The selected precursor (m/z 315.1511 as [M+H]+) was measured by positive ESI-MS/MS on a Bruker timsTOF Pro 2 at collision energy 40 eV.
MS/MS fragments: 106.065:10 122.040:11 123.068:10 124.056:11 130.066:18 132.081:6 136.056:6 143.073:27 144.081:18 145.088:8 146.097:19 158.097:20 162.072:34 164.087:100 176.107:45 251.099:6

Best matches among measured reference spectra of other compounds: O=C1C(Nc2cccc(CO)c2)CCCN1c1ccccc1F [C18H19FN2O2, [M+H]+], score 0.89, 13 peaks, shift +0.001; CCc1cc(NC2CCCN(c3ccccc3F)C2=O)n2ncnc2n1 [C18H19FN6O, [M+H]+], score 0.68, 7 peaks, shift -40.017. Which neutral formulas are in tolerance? C11H19FN8S (+0.3 ppm), C18H19FN2O2 (+2.4 ppm), C13H19F5N2O (+6.6 ppm); 40 CHNOPSFCl formulas within 10 ppm. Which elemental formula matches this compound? C18H19FN2O2. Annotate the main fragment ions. 176.107 C11H14NO+, 164.087 C10H11FN+, 162.072 C10H9FN+, 158.097 C11H12N+, 143.073 C10H9N+. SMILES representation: O=C1C(Nc2cccc(CO)c2)CCCN1c1cccc(F)c1.
